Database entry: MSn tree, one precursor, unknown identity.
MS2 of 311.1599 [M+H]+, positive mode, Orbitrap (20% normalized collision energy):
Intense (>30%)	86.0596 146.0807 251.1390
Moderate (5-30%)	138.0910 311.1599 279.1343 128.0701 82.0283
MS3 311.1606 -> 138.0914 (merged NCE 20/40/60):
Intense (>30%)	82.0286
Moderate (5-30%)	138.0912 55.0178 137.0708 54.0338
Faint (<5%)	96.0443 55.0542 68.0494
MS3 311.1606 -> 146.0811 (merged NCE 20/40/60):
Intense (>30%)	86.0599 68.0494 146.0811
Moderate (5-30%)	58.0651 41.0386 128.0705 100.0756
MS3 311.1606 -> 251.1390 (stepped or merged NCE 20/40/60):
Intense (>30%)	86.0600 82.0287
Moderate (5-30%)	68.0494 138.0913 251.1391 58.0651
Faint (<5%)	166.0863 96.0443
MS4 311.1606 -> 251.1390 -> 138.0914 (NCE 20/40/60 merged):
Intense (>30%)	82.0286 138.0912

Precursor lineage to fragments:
C15H23N2O5+ -(C7H11NO4)-> C8H12NO+
C15H23N2O5+ -(C9H11NO2)-> C6H12NO3+
C15H23N2O5+ -(C2H4O2)-> C13H19N2O3+ -(C5H7NO2)-> C8H12NO+
{"formula": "C15H22N2O5", "smiles": "COC(=O)C1CC(O)CN1C(=O)C(c1cc(C)no1)C(C)C"}
